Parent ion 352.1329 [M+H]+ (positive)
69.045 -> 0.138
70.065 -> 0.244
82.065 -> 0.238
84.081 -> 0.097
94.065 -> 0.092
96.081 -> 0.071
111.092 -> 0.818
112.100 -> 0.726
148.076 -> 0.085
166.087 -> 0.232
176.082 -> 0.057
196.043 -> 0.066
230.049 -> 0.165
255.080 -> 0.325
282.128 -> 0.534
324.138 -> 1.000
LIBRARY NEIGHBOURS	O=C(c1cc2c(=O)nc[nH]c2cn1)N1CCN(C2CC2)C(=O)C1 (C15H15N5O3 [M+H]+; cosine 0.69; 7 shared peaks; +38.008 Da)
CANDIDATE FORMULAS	C16H21N3O4S (+1.0 ppm), C13H25ClF3NO2S (+2.7 ppm), C18H23Cl2N3 (-3.6 ppm); 41 CHNOPSFCl formulas within 5 ppm
FORMULA	C16H21N3O4S
PRECURSOR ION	C16H22N3O4S+
NEUTRAL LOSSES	CO (carbon monoxide) to 324.138
GROUPS	amide; lactam; sulfonamide; benzene ring; piperazine
SMILES	CC(=O)Nc1cc(S(=O)(=O)N2CCN(C3CC3)C(=O)C2)ccc1C
INSTRUMENT	Orbitrap ID-X
COLLISION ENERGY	NCE 30%
